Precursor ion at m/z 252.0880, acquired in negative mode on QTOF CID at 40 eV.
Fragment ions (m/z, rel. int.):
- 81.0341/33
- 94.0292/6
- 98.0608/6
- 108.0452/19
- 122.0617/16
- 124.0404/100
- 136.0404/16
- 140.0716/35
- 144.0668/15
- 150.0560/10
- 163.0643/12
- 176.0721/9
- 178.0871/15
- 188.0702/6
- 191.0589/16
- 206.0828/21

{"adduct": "[M-H]-", "formula": "C12H15NO5", "groups": "carboxylic acid; amide; alcohol; piperidine; furan", "smiles": "Cc1occc1C(=O)N1CCCC(O)(C(=O)O)C1"}
